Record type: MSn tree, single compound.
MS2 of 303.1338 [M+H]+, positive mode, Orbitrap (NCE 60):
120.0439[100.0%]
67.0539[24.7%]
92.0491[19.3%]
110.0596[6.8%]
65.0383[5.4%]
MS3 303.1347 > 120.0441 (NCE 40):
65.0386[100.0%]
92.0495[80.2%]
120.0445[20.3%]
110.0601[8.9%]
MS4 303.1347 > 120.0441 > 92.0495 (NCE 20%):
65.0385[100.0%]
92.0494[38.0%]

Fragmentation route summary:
C16H19N2O4+ -(C9H13NO3)-> C7H6NO+ -(CO)-> C6H6N+
Q: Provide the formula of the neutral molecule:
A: C16H18N2O4
Q: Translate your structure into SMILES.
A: O=C(CC1C=CCC1)Nc1ccc(C(=O)NCC(=O)O)cc1
